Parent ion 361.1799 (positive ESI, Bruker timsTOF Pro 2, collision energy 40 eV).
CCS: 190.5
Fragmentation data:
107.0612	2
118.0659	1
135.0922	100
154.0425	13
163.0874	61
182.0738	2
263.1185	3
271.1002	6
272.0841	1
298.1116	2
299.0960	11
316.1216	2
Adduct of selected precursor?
[M+H]+
Formula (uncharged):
C19H25ClN4O
Assigned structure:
CN(C)C(CNC(=O)Cc1n[nH]c2c1CCCC2)c1ccccc1Cl
Proper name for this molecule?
N-[2-(2-chlorophenyl)-2-(dimethylamino)ethyl]-2-(4,5,6,7-tetrahydro-1H-indazol-3-yl)acetamide
